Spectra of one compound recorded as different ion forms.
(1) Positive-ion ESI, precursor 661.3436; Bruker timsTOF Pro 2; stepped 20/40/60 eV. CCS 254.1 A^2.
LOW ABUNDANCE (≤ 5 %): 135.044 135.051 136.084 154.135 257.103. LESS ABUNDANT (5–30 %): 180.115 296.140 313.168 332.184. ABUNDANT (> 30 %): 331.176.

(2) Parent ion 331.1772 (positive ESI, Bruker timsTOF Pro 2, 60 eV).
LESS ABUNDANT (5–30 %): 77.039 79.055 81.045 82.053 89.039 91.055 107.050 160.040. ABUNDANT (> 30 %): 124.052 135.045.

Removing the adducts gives 330.1682 from 661.3436 as [2M+H]+; 330.1699 from 331.1772 as [M+H]+.
{"formula": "C17H22N4O3", "fragments": "from the [M+H]+ precursor, 135.045 C8H7O2+; 124.052 C5H6N3O+; 89.039 C7H5+; 81.045 C4H5N2+; 77.039 C6H5+", "smiles": "Cc1c(NC(=O)NCc2cccc(C(=O)O)c2)cnn1CC(C)C"}
